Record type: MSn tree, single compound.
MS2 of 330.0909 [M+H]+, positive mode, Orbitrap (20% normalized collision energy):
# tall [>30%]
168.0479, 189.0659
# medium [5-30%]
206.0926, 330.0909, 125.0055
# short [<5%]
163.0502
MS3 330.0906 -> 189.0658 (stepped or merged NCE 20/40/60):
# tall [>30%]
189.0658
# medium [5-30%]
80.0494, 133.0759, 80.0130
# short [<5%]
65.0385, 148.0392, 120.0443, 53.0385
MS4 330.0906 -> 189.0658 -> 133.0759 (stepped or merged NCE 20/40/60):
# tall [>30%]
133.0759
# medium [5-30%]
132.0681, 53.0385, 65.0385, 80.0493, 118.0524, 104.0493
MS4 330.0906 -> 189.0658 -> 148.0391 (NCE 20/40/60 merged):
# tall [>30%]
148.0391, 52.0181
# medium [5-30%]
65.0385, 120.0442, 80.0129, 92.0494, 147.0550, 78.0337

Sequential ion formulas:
C16H16N3O3S+ -(C6H7NOS)-> C10H9N2O2+ -(C2O2)-> C8H9N2+
C16H16N3O3S+ -(C6H7NOS)-> C10H9N2O2+ -(C2H3N)-> C8H6NO2+
{"formula": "C16H15N3O3S", "smiles": "O=C(Cc1cccs1)NCCn1nc(-c2ccco2)ccc1=O"}
